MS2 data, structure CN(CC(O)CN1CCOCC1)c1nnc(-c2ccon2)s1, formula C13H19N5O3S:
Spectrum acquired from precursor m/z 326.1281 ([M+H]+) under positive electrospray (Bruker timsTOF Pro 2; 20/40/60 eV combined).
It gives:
239.061 -> 100
326.129 -> 31
100.076 -> 19
195.034 -> 13
95.025 -> 10
122.036 -> 10
157.134 -> 7
151.992 -> 6
167.039 -> 4
144.103 -> 4
126.092 -> 3
114.092 -> 3
94.017 -> 3
308.118 -> 3
